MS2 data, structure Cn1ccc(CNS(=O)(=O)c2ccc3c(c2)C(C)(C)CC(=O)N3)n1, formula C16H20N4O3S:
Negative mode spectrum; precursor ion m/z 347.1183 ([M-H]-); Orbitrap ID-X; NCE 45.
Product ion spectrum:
63.9619: 78
64.9698: 112
146.0605: 24
158.0605: 60
162.0554: 34
173.0839: 619
174.0339: 30
174.0917: 999
176.0711: 274
188.0948: 248
189.0789: 458
190.0503: 119
201.1028: 21
222.0223: 75
238.0538: 82
253.0647: 45
331.0865: 64
347.1177: 379
